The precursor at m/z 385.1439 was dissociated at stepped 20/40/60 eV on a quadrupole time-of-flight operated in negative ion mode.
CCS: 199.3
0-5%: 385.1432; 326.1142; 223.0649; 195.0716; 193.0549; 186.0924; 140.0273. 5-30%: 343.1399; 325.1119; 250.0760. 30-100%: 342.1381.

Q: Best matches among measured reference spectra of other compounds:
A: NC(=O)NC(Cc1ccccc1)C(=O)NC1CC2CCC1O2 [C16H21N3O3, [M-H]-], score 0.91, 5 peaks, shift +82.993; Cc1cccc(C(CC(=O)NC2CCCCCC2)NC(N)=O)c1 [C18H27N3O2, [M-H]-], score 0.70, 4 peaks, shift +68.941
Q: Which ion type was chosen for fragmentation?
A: [M-H]-
Q: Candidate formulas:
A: C20H23ClN4O2 (+0.6 ppm), C17H32ClFO2S2 (-1.2 ppm), C10H26N8O4S2 (-1.7 ppm), C13H25F3N6S2 (-5.8 ppm), C15H29ClFN2O4P (-6.7 ppm); 113 CHNOPSFCl formulas within 10 ppm
Q: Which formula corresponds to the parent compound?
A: C20H23ClN4O2
Q: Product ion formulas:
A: 342.1381 C19H21ClN3O-, 325.1119 C19H18ClN2O-, 250.0760 C12H13ClN3O-, 186.0924 C12H12NO-, 140.0273 C7H7ClN-
Q: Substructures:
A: amide; aniline nitrogen; urea; benzene ring; pyrrolidine; aryl chloride
Q: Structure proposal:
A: NC(=O)NC(Cc1ccccc1)C(=O)NC1CCN(c2ccc(Cl)cc2)C1
